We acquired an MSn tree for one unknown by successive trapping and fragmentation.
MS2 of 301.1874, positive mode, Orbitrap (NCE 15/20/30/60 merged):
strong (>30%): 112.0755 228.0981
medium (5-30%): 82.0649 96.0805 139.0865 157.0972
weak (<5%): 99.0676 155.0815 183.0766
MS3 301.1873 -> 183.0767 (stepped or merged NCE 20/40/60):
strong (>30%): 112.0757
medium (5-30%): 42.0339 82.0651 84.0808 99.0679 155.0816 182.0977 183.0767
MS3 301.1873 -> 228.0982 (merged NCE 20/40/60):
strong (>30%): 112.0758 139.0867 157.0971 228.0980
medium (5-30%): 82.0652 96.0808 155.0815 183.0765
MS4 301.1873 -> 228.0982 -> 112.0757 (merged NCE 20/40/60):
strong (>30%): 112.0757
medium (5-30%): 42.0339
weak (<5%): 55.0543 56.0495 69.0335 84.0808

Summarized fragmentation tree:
C13H25N4O4+ -(C5H14N2O)-> C8H11N2O3+
C13H25N4O4+ -(C4H11N)-> C9H14N3O4+ -(C3H4N2O3)-> C6H10NO+
{"adduct": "[M+H]+", "formula": "C13H24N4O4", "smiles": "CCCCNC(=O)NC(=O)CN1CCCC(O)(C(N)=O)C1"}
